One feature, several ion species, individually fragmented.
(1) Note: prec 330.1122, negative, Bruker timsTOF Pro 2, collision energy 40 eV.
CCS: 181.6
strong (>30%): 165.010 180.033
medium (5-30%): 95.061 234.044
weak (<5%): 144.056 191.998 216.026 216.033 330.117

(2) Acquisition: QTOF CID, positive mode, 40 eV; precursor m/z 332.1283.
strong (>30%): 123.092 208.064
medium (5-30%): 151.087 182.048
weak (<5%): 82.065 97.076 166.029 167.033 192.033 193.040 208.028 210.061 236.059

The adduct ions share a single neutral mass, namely 331.1195 from 330.1122 as [M-H]-; 331.1210 from 332.1283 as [M+H]+.
1. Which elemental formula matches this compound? C16H18ClN5O
2. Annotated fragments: from the [M+H]+ precursor, 208.064 C10H11ClN3+, 182.048 C8H9ClN3+, 151.087 C8H11N2O+, 123.092 C7H11N2+
3. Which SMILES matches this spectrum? Cc1cc(C)n(C(C)C(=O)Nc2nc3cccc(Cl)c3n2C)n1
